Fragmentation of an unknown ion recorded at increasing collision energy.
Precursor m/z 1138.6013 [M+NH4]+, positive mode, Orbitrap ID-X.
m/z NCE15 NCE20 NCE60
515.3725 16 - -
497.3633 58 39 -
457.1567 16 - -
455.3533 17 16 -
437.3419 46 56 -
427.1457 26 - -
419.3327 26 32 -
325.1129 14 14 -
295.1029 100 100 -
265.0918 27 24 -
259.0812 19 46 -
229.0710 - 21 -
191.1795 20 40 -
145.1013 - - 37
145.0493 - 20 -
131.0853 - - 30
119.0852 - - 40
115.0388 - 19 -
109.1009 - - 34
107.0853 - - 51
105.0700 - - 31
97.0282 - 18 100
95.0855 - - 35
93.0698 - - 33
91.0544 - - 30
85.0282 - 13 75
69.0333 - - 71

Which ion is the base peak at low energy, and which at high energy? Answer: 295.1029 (C11H19O9+) and 97.0282 (C5H5O2+), respectively.
1. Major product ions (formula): 515.3725 C32H51O5+; 497.3633 C32H49O4+; 455.3533 C30H47O3+; 325.1129 C12H21O10+; 295.1029 C11H19O9+; 265.0918 C10H17O8+; 259.0812 C11H15O7+; 229.0710 C10H13O6+
2. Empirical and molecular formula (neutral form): C54H88O24
3. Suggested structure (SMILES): CC(=O)OC1CC(C)(C)CC2C13C(O)CC1(C)C4(C)CCC5C(C)(C)C(OC6OCC(OC7OC(CO)C(O)C(O)C7OC7OCC(O)C(O)C7O)C(O)C6OC6OC(CO)C(O)C(O)C6O)CCC5(C)C4CCC21OC3O
